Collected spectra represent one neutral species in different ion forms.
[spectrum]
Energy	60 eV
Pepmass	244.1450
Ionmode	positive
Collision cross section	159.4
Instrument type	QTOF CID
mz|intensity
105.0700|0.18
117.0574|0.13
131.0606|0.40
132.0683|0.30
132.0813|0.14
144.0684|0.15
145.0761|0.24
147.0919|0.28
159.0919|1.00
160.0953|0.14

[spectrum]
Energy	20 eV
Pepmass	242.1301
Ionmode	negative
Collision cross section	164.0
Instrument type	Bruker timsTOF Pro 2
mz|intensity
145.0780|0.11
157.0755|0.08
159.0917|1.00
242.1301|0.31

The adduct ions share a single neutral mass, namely 243.1377 from 244.1450 as [M+H]+, 243.1374 from 242.1301 as [M-H]-.
- Which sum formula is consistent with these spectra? C14H17N3O
- What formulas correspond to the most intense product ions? from the [M+H]+ precursor, 159.0919 C10H11N2+; 147.0919 C9H11N2+; 145.0761 C9H9N2+; 132.0683 C8H8N2+; 131.0606 C8H7N2+
- Deduced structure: c1(C)cc2ncn(CC(=O)NC3CC3)c2cc1C
